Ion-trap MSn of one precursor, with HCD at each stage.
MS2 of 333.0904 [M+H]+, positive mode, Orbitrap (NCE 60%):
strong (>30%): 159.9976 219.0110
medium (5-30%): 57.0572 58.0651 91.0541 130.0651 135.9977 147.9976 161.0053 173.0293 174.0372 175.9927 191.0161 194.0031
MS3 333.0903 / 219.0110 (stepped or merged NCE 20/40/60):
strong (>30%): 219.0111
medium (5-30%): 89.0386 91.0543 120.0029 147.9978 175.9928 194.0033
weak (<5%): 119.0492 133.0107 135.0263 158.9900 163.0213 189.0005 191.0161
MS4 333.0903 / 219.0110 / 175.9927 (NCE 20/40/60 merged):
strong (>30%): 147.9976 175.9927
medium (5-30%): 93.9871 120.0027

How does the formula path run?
C16H17N2O4S+, minus C5H10N2O gives C11H7O3S+, minus C2H3O gives C9H4O2S+
Question: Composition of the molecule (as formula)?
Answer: C16H16N2O4S
Question: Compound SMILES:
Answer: COC(=O)c1cccc2sc(C(=O)N3CC(=O)NC(C)C3)cc12
